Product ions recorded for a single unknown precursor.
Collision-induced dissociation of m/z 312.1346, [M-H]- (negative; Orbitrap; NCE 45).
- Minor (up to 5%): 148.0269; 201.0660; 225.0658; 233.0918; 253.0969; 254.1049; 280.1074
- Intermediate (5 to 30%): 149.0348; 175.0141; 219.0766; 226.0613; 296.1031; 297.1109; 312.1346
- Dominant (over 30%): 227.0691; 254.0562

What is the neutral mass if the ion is [M-H]-? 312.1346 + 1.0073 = 313.1419 Da.
Entry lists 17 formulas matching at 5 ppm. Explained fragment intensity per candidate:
C13H23F3NO2P +0.1 ppm, 100%
C12H20ClN7O +0.3 ppm, 100%
C17H19N3O3 -2.4 ppm, 100%
C10H19N9OS -4.6 ppm, 95%
Coverage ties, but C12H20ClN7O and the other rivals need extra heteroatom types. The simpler C17H19N3O3 is right (-2.4 ppm; RDBE 10).
MS2 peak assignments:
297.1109 C16H15N3O3-, loss of a methyl radical (CH3)
296.1031 C16H14N3O3-, loss of CH4
254.0562 C13H8N3O3-, loss of C4H10
227.0691 C12H9N3O2-, loss of C5H9O
226.0613 C12H8N3O2-, loss of C5H10O
219.0766 C11H11N2O3-, loss of C6H7N
201.0660 C11H9N2O2-, loss of C6H9NO
The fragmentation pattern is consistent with c1ccc(C(=O)Nc2ccc(NC(=O)C(C)C)c(OC)c2)cn1, formula C17H19N3O3.
